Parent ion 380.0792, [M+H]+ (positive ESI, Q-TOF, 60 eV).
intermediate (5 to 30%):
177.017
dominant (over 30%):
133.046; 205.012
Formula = C18H18FNO3S2
Smiles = C=CCN(C(=O)c1ccc(-c2ccccc2F)s1)C1CCS(=O)(=O)C1
